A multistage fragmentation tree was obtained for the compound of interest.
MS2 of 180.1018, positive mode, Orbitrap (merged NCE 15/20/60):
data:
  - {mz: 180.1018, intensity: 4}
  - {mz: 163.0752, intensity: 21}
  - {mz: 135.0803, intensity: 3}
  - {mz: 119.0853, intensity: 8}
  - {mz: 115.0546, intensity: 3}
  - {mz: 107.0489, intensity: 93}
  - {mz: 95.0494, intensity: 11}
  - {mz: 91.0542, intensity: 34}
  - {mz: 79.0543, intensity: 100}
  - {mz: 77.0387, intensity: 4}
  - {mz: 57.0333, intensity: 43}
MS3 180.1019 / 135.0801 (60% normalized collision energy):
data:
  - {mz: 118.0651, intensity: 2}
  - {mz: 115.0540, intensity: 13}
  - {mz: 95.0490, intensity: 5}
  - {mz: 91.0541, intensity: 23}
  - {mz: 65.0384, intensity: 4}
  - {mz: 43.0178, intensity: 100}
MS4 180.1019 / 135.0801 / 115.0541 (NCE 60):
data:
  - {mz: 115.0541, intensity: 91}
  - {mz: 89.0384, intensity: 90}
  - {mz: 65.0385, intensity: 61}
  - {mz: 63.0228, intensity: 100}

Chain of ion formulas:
C10H14NO2+, minus CH3NO gives C9H11O+, minus H4O gives C9H7+
PRECURSOR_TYPE:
[M+H]+
Provide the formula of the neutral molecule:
C10H13NO2
Can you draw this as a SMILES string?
CC(C(=O)O)C(N)c1ccccc1
